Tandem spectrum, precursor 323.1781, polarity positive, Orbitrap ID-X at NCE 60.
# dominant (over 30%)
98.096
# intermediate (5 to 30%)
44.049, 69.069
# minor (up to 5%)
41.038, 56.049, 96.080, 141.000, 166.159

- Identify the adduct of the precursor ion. [M+H]+
- Give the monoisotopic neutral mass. 322.1715
- Formulas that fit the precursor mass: C17H26N2O2S (-2.1 ppm), C10H23FN8OS (+2.7 ppm), C15H20F2N6 (-2.9 ppm); 13 CHNOPSFCl formulas within 5 ppm
- Identify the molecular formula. C17H26N2O2S
- Suggested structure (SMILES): O=S(=O)(NCC1CCN(C2CCCC2)CC1)c1ccccc1
